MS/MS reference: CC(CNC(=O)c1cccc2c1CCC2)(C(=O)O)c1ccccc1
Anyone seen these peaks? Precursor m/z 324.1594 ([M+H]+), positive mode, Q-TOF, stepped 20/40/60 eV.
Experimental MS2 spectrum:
91.0547 11 C7H7+
115.0547 29 C9H7+
117.0703 42 C9H9+
134.0971 2 C9H12N+
145.0653 100 C10H9O+
162.0923 3 C10H12NO+
168.0663 2
278.1546 18 C19H20NO+
306.1497 8 C20H20NO2+
324.1602 3 C20H22NO3+
